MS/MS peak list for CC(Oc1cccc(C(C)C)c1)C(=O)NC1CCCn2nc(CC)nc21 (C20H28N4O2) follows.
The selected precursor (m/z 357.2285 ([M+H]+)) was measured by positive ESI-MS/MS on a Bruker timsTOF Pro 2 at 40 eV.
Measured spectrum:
(68.050 36); (83.061 47); (91.055 29); (107.050 33); (119.086 53); (121.065 84); (150.103 970); (163.113 128); (165.114 999); (167.128 44); (177.115 25); (189.114 34); (193.145 24); (221.141 33); (222.148 64)
CCS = 194.6
